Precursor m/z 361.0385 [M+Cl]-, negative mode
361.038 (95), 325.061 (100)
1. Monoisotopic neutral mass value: 326.0701
2. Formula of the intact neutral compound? C15H13F3N2OS
3. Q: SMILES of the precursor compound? c1cc(C(F)(F)F)ncc1C(=O)NCC1(c2ccsc2)CC1
4. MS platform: Orbitrap ID-X
5. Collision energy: 15% (normalized)
